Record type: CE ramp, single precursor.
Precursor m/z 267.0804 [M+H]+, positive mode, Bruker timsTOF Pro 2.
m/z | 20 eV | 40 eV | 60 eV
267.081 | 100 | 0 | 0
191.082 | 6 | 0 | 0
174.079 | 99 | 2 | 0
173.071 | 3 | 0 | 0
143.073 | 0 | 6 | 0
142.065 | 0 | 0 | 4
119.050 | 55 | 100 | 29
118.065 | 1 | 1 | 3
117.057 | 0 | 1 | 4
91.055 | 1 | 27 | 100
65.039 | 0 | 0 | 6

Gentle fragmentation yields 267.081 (C12H15N2O3S+) as the main ion, while stronger fragmentation makes 91.055 (C7H7+) the main ion.
1. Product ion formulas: 174.079 C10H10N2O+, 91.055 C7H7+
2. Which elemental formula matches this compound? C12H14N2O3S
3. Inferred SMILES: CCS(=O)(=O)Cc1noc(-c2ccc(C)cc2)n1
